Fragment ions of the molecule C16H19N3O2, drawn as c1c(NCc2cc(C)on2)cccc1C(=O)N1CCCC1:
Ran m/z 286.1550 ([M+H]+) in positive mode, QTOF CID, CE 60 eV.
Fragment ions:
1) m/z 143.0616 (100.0) C9H7N2+
2) m/z 144.0687 (78.3) C9H8N2+
3) m/z 104.0497 (78.1) C7H6N+
4) m/z 93.0576 (51.6) C6H7N+
5) m/z 106.0657 (49.2) C7H8N+
6) m/z 92.0497 (46.7) C6H6N+
7) m/z 132.0450 (39.0) C8H6NO+
8) m/z 77.0388 (34.2) C6H5+
Collision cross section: 165.6
